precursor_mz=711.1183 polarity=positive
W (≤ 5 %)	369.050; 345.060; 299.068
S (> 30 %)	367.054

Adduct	[2M+Na]+
Formula	C14H14F2N2O4S
Precursor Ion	C28H28F4N4NaO8S2+
Groups	sulfone; alcohol; benzene ring
Smiles	CS(=O)(=O)c1ccc(-c2noc(C(F)(F)C3(O)CCC3)n2)cc1
Name	1-{difluoro[3-(4-methanesulfonylphenyl)-1,2,4-oxadiazol-5-yl]methyl}cyclobutan-1-ol
Instrument	Bruker timsTOF Pro 2
Collision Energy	40 eV
Ccs	256.0
